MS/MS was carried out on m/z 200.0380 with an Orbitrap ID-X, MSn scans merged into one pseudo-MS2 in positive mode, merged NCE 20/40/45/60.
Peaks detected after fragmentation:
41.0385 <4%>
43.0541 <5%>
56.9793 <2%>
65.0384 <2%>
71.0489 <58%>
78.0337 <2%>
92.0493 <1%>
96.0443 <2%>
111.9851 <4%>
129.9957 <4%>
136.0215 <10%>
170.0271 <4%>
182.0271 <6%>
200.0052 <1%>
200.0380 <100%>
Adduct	[M+H]+
Formula	C8H9NO3S
Precursor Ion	C8H10NO3S+
Smiles	O=C(O)c1csc(C2CCCO2)n1
